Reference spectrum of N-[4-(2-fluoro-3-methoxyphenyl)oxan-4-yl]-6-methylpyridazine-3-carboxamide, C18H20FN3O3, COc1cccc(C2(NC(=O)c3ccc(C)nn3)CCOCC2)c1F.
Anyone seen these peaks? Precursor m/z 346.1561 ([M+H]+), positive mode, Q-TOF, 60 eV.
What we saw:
intense (>30%): 109.046,121.043,139.056
moderate (5-30%): 95.061,101.040,103.055,133.045,136.032,138.048,138.066,147.061,148.068,149.040,151.057,164.064,176.064
Collision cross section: 188.5
